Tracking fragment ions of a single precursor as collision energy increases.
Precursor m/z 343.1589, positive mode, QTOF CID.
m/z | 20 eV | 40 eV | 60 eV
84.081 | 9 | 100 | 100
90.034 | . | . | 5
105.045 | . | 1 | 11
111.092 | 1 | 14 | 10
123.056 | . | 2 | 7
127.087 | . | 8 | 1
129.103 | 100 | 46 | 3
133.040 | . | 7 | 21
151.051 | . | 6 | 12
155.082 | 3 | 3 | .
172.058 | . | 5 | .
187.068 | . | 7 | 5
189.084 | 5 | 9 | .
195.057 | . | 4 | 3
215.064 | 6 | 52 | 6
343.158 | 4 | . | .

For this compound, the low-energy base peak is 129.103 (C6H13N2O+) and the high-energy base peak is 84.081 (C5H10N+).
1. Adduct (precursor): [M+H]+
2. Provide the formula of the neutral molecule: C15H20F2N4O3
3. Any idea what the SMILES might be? CC1CCNC(=O)C1NC(=O)NCc1ccnc(OCC(F)F)c1
4. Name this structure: 1-{[2-(2,2-difluoroethoxy)pyridin-4-yl]methyl}-3-(4-methyl-2-oxopiperidin-3-yl)urea
